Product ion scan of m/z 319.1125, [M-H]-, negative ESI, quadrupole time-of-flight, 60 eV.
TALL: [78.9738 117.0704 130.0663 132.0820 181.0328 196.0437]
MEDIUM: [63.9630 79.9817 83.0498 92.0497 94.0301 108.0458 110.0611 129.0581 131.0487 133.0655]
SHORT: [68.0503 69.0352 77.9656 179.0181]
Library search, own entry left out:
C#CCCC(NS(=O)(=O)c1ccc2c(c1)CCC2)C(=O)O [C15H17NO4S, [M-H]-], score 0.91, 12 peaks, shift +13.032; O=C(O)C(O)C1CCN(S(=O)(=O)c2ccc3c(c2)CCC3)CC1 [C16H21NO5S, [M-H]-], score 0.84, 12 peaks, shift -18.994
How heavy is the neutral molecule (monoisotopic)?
320.1195
Elemental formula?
C16H20N2O3S
Identify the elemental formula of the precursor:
C16H19N2O3S-
Fragment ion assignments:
196.0437 C9H10NO2S-; 181.0328 C9H9O2S-; 117.0704 C9H9-
Degree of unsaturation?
8
2D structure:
Cc1noc(C)c1CCNS(=O)(=O)c1ccc2c(c1)CCC2
